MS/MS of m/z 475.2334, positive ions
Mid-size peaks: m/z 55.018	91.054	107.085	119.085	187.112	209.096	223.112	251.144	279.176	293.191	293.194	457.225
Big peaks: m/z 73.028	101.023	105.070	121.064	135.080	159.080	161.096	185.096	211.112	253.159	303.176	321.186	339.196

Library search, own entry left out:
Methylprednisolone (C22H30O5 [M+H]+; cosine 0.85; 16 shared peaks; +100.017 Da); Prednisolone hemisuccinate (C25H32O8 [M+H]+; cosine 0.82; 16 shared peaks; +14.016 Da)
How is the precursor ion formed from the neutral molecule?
[M+H]+
exact_mass_neutral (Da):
474.2254
Candidate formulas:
C25H38ClF2O2P (-1.0 ppm), C26H34O8 (+1.6 ppm), C25H29F3N4O2 (+3.9 ppm), C23H37F2N2O2PS (-4.3 ppm); 97 CHNOPSFCl formulas within 5 ppm
Which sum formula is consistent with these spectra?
C26H34O8
What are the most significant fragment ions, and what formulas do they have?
161.096 C11H13O+, 135.080 C9H11O+, 101.023 C4H5O3+
Molecule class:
Steroids and steroid derivatives / Pregnane steroids
Predicted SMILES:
CC1CC2C(C(O)CC3(C)C2CCC3(O)C(=O)COC(=O)CCC(=O)O)C2(C)C=CC(=O)C=C12
Name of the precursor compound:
Methylprednisolone hemisuccinate
Instrument:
Orbitrap ID-X
Collision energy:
stepped or merged NCE 15/20/60
